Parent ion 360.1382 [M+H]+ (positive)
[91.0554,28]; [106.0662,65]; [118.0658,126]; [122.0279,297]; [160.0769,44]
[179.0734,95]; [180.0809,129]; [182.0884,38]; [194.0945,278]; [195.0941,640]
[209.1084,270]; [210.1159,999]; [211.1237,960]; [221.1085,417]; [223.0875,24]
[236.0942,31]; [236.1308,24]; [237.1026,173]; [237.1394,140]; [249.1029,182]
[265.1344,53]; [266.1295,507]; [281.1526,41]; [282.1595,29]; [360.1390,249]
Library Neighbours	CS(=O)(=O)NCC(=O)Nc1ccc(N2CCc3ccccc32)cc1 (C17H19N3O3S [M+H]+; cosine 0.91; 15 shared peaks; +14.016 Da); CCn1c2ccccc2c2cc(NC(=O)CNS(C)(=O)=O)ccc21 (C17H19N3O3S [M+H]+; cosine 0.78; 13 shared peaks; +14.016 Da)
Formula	C18H21N3O3S
Precursor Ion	C18H22N3O3S+
Fragments	266.1295 C16H16N3O+, 249.1029 C16H13N2O+, 237.1394 C16H17N2+, 237.1026 C15H13N2O+, 221.1085 C15H13N2+, 211.1237 C14H15N2+, 209.1084 C14H13N2+, 122.0279 C3H8NO2S+
Smiles	CC(NS(C)(=O)=O)C(=O)Nc1ccc(N2CCc3ccccc32)cc1
Instrument	Bruker timsTOF Pro 2
Collision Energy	40 eV
Ccs	192.0
